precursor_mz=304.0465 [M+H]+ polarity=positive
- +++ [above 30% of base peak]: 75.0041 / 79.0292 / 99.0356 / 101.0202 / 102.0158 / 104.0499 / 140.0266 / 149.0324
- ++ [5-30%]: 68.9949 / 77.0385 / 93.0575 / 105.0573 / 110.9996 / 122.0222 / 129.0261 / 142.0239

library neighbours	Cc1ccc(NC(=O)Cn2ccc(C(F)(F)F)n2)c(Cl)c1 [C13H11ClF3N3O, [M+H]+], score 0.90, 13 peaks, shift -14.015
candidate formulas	C12H9ClF3N3O (+2.0 ppm), C14H9NO7 (+4.4 ppm), C9H15F2NO4S2 (-6.0 ppm), C13H12F3NS2 (+9.6 ppm); 57 CHNOPSFCl formulas within 10 ppm
formula	C12H9ClF3N3O
fragments	149.0324 C5H4F3N2+, 99.0356 C4H4FN2+, 79.0292 C4H3N2+
smiles	O=C(Cn1ccc(C(F)(F)F)n1)Nc1cccc(Cl)c1
instrument	Bruker timsTOF Pro 2
collision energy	60 eV
ccs	165.0
